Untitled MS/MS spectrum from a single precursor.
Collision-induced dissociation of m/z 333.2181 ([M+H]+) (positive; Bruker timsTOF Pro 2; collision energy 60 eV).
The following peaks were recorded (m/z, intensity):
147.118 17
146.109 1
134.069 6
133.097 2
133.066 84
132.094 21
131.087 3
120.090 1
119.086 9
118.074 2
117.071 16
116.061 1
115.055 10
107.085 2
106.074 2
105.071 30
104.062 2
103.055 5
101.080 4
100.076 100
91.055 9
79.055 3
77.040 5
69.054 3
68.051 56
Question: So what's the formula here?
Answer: C19H28N2O3
Question: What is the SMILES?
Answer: COC1CC(C(N)=O)N(C(=O)CCc2ccc(C(C)(C)C)cc2)C1
